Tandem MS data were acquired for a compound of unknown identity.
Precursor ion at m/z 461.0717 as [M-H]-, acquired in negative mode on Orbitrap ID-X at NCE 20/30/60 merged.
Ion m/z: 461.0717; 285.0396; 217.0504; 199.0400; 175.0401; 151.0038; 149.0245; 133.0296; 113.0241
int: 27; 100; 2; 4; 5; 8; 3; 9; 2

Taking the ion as [M-H]-, the neutral mass is 461.0717 + 1.0073 = 462.0790 Da.
5 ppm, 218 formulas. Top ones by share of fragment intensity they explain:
C16H19ClN4O10 0.0 ppm, 100%
C15H19N4O11P +0.4 ppm, 100%
C21H18O12 -1.8 ppm, 100%
Fragment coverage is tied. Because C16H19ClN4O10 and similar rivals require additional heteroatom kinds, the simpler C21H18O12 is chosen (-1.8 ppm; RDBE 13).
Formulas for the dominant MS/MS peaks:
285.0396 C15H9O6-, loss of an anhydro-hexuronic acid (C6H8O6)
175.0401 C10H7O3-, loss of C11H10O9
151.0038 C7H3O4-, loss of C14H14O8; flavonoid A-ring RDA ion (1,3A-)
133.0296 C8H5O2-, loss of C13H12O10
Annotation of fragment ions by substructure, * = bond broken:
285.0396 *Oc1cc(-c2cc(=O)c3c(O)cc(O)cc3o2)ccc1O
Which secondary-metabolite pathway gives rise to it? Shikimates and Phenylpropanoids; Flavonoids; Flavones
Taxa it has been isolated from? Salvia officinalis, Salvia rosmarinus, Melissa officinalis, Marchantia berteroana
Record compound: Luteolin 3'-o-glucuronide [C21H18O12] O=C(O)C1OC(Oc2cc(-c3cc(=O)c4c(O)cc(O)cc4o3)ccc2O)C(O)C(O)C1O
